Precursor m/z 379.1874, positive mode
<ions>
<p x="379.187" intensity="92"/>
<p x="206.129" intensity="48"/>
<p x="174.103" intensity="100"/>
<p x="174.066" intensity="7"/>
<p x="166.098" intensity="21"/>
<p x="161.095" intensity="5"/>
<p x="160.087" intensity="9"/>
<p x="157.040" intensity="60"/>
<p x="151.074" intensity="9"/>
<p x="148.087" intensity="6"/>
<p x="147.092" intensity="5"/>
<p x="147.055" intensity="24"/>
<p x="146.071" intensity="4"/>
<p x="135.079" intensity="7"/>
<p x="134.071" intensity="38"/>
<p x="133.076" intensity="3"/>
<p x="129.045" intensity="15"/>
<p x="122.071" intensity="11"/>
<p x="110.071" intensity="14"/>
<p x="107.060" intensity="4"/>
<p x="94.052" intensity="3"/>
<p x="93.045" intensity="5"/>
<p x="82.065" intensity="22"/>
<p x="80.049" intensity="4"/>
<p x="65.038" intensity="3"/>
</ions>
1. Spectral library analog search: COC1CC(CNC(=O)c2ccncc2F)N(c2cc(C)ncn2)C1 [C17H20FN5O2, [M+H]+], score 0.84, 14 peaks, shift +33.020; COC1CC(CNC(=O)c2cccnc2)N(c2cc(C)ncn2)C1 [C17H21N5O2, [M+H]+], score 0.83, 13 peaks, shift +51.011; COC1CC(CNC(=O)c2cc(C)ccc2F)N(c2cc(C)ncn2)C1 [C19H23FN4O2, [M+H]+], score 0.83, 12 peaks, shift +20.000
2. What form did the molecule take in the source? [M+H]+
3. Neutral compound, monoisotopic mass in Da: 378.1804
4. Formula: C20H22N6O2
5. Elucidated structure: n1ccc2cc(C(=O)NCC3CC(OC)CN3c3cc(C)ncn3)cnc2c1
6. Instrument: Orbitrap ID-X
7. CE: merged NCE 20/45/60
